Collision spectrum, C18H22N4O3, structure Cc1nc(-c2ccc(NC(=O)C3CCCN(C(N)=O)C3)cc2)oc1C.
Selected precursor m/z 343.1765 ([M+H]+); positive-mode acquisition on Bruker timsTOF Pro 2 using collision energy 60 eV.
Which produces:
peak_mz & Height \\
84.0808 & 0.99 \\
119.0606 & 0.26 \\
120.0448 & 0.35 \\
145.0771 & 0.26 \\
146.0241 & 0.35 \\
187.0872 & 1.00 \\
189.1023 & 0.46 \\
215.0822 & 0.43 \\
Collision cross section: 188.5
